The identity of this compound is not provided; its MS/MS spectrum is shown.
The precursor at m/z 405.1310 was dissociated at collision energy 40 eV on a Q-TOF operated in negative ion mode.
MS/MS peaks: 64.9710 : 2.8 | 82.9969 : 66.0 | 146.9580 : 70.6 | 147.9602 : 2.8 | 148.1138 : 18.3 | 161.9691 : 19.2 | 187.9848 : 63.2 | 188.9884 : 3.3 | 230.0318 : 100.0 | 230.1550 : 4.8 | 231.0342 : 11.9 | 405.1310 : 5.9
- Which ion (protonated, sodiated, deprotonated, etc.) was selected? [M-H]-
- What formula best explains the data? C20H26N2O3S2
- Which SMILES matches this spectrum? CCC(C)c1ccccc1NC(=O)C1CCCN(S(=O)(=O)c2cccs2)C1
